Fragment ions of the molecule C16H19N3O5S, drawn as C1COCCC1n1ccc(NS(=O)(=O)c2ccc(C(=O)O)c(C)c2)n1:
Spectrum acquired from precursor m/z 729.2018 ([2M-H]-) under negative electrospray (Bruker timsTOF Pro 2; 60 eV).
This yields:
peakList = {155.0168: 100, 236.0499: 77, 364.0970: 37, 170.0281: 20, 320.1072: 5, 154.0085: 4}
